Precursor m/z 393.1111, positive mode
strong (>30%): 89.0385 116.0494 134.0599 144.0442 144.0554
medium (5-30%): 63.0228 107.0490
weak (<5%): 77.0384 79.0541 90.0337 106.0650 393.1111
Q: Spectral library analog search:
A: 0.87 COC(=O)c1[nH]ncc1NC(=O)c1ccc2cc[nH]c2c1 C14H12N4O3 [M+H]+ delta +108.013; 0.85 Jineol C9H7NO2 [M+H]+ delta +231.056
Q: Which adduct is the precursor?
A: [M+H]+
Q: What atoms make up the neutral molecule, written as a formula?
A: C21H17ClN4O2
Q: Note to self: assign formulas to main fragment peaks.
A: 144.0442 C9H6NO+; 116.0494 C8H6N+; 77.0384 C6H5+
Q: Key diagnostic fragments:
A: 77.0384 = phenyl
Q: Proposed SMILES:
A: O=C(c1cccc2[nH]ccc12)N1CCCC1c1nc(-c2cccc(Cl)c2)no1
Q: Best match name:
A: 4-{2-[3-(3-CHLOROPHENYL)-1,2,4-OXADIAZOL-5-YL]PYRROLIDINE-1-CARBONYL}-1H-INDOLE
Q: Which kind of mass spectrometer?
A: Orbitrap ID-X, MSn scans merged into one pseudo-MS2
Q: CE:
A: stepped or merged NCE 15/20/40/60
